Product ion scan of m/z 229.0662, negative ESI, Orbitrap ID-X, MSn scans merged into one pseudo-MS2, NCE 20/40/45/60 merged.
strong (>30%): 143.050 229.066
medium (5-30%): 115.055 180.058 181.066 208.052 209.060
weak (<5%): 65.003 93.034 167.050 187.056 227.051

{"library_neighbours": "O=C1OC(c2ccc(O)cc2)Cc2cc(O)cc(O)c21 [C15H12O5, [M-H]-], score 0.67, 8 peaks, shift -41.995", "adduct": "[M-H]-", "neutral_mass": "230.0743", "formula": "C14H11FO2", "smiles": "Oc1ccc(C=Cc2cc(O)cc(F)c2)cc1"}
